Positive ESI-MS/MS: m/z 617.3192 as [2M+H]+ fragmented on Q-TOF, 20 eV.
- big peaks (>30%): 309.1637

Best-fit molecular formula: C16H24N2O2S.
